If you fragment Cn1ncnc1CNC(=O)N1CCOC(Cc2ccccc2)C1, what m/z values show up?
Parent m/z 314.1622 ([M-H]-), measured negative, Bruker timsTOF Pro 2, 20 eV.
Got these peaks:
84.046 ... 67 = C4H6NO-
91.056 ... 45 = C7H7-
109.052 ... 37 = C4H5N4-
137.046 ... 99 = C5H5N4O-
146.097 ... 51 = C10H12N-
155.058 ... 13
176.108 ... 70 = C11H14NO-
314.163 ... 100 = C16H20N5O2-
CCS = 179.6
